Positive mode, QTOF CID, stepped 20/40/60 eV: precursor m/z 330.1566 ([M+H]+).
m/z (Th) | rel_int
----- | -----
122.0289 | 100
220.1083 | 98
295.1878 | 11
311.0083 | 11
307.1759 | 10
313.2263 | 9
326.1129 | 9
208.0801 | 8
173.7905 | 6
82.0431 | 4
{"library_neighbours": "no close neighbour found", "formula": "C16H19N5O3", "precursor_ion": "C16H20N5O3+", "fragments": "220.1083 C11H14N3O2+", "rdbe": "10", "groups": "amide; tertiary amine; pyridine; piperazine", "smiles": "CN1CCN(C(=O)c2ccc(O)nc2)CC1c1nc(C2CC2)no1"}
